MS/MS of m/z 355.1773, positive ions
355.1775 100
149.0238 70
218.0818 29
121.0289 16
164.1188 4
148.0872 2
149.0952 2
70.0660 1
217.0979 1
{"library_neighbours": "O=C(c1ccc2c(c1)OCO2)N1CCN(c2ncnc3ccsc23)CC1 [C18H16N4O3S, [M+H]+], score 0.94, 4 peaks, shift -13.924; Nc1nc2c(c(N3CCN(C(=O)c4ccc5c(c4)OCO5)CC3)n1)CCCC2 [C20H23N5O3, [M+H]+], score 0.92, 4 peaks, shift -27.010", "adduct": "[M+H]+", "formula": "C19H22N4O3", "fragments": "218.0818 C12H12NO3+; 164.1188 C9H14N3+; 149.0238 C8H5O3+; 121.0289 C7H5O2+", "rdbe": "11", "smiles": "CC(C)c1cc(N2CCN(C(=O)c3ccc4c(c3)OCO4)CC2)ncn1", "instrument": "Bruker timsTOF Pro 2", "collision_energy": "20/40/60 eV combined", "ccs": "191.2"}
